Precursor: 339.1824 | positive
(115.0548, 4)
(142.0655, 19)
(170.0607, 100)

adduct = [M+H]+
candidate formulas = C10H24FN8O2P (+2.2 ppm), C19H22N4O2 (+2.5 ppm), C18H27ClN2O2 (-2.9 ppm); 38 CHNOPSFCl formulas within 10 ppm
formula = C19H22N4O2
rdbe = 11
smiles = Cc1ccc2cc(C(=O)N3CCCC(N4CCNC4=O)C3)ccc2n1
instrument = Bruker timsTOF Pro 2
collision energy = 40 eV
ccs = 181.9
